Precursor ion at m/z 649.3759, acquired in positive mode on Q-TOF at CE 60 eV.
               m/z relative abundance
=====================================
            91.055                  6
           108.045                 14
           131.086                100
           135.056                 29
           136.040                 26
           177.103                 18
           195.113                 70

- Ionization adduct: [2M+H]+
- Top-ranked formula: C20H24N2O2
- Give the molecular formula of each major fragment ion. 195.113 C10H15N2O2+; 135.056 C7H7N2O+; 131.086 C10H11+
- Structure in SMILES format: CCCN(C(=O)c1cc(C)cc(O)n1)C1CCc2ccccc2C1
